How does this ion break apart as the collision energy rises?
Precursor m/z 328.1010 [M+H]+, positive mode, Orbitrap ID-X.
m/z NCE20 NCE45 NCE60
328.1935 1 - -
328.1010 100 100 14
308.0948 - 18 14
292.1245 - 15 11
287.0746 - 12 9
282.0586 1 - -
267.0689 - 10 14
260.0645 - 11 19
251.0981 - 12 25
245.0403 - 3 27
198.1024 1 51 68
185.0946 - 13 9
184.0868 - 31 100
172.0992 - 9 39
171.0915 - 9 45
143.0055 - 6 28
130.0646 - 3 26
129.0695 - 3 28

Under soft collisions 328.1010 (C18H16ClFN3+) leads; under hard collisions 184.0868 (C11H10N3+) leads.
- MolecularFormula: C18H15ClFN3
- SMILES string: Cc1ccc2c(c1)-c1cc(C)nn1C(c1c(F)cccc1Cl)N2
